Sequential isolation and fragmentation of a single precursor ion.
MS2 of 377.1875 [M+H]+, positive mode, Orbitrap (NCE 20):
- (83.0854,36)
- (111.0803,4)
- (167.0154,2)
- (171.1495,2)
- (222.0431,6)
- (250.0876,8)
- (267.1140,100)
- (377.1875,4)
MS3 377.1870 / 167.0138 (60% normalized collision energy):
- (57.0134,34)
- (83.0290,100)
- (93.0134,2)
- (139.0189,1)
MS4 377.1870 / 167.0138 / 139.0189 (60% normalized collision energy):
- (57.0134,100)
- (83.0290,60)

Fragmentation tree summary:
C20H26FN2O4+, minus C12H22N2O gives C8H4FO3+, minus CO gives C7H4FO2+
- Formula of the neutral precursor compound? C20H25FN2O4
- Structure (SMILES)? O=C(O)c1ccc(C(=O)N2CCC(NC(=O)C3CCCCC3)CC2)c(F)c1
